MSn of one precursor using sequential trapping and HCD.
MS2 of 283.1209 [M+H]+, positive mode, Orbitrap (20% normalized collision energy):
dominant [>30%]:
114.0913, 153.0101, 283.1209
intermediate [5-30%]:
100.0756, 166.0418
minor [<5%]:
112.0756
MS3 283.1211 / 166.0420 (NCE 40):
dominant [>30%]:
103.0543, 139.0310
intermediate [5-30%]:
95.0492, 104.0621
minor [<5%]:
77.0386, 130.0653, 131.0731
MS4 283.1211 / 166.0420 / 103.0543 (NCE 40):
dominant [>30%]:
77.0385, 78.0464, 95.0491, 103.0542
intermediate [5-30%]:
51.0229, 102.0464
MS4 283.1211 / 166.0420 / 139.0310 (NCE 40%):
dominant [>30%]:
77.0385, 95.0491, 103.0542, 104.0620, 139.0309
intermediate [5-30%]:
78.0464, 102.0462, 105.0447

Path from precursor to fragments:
C14H20ClN2O2+, minus C5H11NO2 gives C9H9ClN+, minus CH2ClN gives C8H7+
C14H20ClN2O2+, minus C5H11NO2 gives C9H9ClN+, minus CHN gives C8H8Cl+
Formula: C14H19ClN2O2
Smiles: Cc1ccc(C(=O)NCC2CN(C)CCO2)cc1Cl
Name: 3-chloro-4-methyl-N-[(4-methylmorpholin-2-yl)methyl]benzamide
